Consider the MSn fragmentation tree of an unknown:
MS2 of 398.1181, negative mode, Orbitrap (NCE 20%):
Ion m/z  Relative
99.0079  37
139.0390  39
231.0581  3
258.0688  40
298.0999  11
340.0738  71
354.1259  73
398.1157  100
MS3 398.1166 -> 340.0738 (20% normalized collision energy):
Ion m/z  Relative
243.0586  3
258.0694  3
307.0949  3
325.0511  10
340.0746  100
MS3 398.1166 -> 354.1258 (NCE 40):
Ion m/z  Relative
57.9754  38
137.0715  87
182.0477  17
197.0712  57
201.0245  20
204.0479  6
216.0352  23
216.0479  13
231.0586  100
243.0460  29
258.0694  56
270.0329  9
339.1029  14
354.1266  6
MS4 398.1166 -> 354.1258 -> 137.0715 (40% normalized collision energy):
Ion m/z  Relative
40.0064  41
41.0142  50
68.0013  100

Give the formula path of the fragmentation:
C20H20N3O4S- -(CO2)-> C19H20N3O2S-
adduct: [M-H]-
formula: C20H21N3O4S
smiles: N(C(=O)C1CC(=O)OC1(C)C)c1nc(-c2c(C)[nH]c3ccc(OC)cc23)cs1
